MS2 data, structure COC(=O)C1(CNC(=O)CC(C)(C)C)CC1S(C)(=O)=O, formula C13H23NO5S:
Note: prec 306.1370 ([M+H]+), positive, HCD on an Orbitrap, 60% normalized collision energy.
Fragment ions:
30-100% | 57.0698 [C4H9+]; 97.0283 [C5H5O2+]; 147.0111 [C5H7O3S+]
5-30% | 41.0386 [C3H5+]; 62.9898 [CH3OS+]; 69.0333 [C4H5O+]; 71.0854 [C5H11+]; 83.0490 [C5H7O+]; 111.0439 [C6H7O2+]; 131.0161 [C5H7O2S+]; 165.0218 [C5H9O4S+]; 191.0375 [C7H11O4S+]
